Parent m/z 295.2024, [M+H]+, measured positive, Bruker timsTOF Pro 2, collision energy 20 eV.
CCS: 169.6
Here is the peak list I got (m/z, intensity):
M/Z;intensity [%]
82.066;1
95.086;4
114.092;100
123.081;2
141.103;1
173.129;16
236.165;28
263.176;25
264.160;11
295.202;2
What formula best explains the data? C16H26N2O3
Can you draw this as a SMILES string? CNC(=O)C1(COC)CCCN1C(=O)CC1=CCCCC1
